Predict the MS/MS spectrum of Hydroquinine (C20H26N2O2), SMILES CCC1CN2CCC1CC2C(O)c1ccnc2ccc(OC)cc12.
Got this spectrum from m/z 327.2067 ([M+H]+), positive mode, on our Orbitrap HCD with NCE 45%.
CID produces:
55.0541 273 C4H7+
160.0755 302 C10H10NO+
184.0755 212 C12H10NO+
186.0912 214 C12H12NO+
227.1178 134 C14H15N2O+
253.1334 140 C16H17N2O+
309.1962 613 C20H25N2O+
327.2066 999 C20H27N2O2+
